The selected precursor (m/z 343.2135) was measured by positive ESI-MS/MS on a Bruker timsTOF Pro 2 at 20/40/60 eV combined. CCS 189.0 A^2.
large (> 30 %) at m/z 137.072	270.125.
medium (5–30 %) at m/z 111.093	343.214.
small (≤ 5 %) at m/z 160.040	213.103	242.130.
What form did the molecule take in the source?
[M+H]+
Which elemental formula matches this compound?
C19H26N4O2
Functional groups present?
amide; benzene ring; pyrazole
What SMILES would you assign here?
Cc1ccc(NC(=O)c2c(C)nn(C)c2C)cc1C(=O)N(C)C(C)C
